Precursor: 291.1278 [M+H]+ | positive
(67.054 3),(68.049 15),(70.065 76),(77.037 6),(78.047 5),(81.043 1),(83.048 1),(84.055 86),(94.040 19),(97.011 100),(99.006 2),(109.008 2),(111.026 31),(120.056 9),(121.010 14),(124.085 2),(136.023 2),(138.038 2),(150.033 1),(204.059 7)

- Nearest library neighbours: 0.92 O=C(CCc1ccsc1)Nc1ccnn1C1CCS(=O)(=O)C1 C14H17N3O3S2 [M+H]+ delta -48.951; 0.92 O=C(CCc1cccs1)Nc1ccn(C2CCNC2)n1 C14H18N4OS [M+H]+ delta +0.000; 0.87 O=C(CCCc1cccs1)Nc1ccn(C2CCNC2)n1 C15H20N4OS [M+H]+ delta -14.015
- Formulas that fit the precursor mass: C8H17F3N4O4 (+1.2 ppm), C14H18N4OS (+1.3 ppm), C9H18F4N4S (+5.8 ppm), C6H17ClF2N8O (+8.0 ppm); 29 CHNOPSFCl formulas within 10 ppm
- Formula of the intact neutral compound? C14H18N4OS
- Identify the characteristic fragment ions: 70.065 = pyrrolinium (proline/pyrrolidine immonium)
- Groups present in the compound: amide, secondary amine, pyrrolidine, thiophene, pyrazole
- Canonical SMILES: O=C(CCc1ccsc1)Nc1ccn(C2CCNC2)n1
- Instrument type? Bruker timsTOF Pro 2
- Energy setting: 60 eV
- CCS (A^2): 166.9
